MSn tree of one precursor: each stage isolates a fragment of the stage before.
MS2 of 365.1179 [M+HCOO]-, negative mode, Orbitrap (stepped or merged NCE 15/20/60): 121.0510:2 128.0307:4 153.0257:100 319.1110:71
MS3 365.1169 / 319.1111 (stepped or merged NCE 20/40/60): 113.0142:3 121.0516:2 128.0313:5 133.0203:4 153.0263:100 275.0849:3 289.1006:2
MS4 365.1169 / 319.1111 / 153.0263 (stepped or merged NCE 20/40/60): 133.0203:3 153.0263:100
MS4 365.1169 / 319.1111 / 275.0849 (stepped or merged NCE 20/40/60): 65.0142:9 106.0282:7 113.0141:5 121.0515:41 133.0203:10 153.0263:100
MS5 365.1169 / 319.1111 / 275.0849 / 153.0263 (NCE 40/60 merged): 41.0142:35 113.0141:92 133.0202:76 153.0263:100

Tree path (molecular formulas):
C15H15F2N6O3-, minus CH2O2 gives C14H13F2N6O-, minus C2H4O gives C12H9F2N6-
Which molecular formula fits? C14H14F2N6O. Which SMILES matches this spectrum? Cn1ncc2c(NCCO)nc(Nc3ccc(F)c(F)c3)nc21. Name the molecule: 2-((6-((3,4-difluorophenyl)amino)-1-methyl-1H-pyrazolo[3,4-d]pyrimidin-4-yl)amino)ethanol.
